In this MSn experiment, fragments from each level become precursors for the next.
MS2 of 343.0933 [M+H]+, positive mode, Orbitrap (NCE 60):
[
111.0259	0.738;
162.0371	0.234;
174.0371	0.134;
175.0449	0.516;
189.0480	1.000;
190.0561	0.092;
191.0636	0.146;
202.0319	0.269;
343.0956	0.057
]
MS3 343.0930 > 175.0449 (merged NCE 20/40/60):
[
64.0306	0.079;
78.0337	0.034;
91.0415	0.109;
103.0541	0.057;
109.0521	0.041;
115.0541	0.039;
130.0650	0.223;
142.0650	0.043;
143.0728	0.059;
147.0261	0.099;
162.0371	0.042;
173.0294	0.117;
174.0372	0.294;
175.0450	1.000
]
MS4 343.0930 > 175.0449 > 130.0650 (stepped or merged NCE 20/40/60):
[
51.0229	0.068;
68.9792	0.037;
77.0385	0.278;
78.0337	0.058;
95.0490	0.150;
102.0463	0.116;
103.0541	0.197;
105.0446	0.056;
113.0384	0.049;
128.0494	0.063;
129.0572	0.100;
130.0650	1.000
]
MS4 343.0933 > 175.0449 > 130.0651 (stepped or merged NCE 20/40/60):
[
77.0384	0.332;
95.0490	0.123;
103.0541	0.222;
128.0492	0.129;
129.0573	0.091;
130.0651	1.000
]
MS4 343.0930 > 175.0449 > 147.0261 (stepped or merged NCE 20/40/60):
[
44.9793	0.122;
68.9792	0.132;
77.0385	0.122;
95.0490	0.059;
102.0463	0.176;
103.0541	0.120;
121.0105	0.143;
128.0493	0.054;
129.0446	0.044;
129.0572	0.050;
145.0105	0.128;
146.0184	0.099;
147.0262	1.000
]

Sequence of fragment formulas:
C18H19N2OS2+ -(C8H10NOS)-> C10H9NS+ -(CHS)-> C9H8N+
C18H19N2OS2+ -(C8H10NOS)-> C10H9NS+ -(CHS)-> C9H8N+
C18H19N2OS2+ -(C8H10NOS)-> C10H9NS+ -(CH2N)-> C9H7S+
So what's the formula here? C18H18N2OS2. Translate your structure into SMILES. Cc1ccsc1CCC(=O)NCc1ccnc(-c2ccsc2)c1.
